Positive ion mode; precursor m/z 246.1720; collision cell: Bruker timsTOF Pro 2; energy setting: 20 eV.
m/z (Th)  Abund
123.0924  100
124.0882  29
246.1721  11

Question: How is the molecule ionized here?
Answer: [M+H]+
Question: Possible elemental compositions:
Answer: C10H20FN5O (-1.9 ppm), C13H19N5 (+2.8 ppm), C12H24ClN3 (-4.7 ppm), C12H23NO4 (+8.2 ppm)
Question: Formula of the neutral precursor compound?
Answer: C13H19N5
Question: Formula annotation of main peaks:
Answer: 124.0882 C6H10N3+; 123.0924 C7H11N2+
Question: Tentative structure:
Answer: Cc1cnc(C)c(NCc2c(C)nn(C)c2C)n1
